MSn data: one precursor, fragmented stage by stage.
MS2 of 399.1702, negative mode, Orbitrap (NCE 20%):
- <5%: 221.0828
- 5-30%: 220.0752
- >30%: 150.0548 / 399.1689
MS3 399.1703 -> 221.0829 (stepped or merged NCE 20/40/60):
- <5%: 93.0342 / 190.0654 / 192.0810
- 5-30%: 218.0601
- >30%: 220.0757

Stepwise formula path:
C25H23N2O3- -(C10H12NO2)-> C15H11NO-
1. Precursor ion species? [M-H]-
2. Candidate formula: C25H24N2O3
3. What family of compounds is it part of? Indoles and derivatives
4. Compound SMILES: c1cccc2[nH]cc(C(CNC(=O)c3cccc(OC)c3)c3ccc(OC)cc3)c12
